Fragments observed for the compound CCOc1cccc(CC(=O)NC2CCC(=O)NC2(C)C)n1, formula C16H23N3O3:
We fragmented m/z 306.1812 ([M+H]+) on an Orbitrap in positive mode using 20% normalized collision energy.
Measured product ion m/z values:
125.107 = 4 / 126.091 = 59 / 143.118 = 5 / 154.086 = 8 / 163.087 = 16 / 164.071 = 45 / 181.097 = 10 / 288.171 = 100 / 306.181 = 83
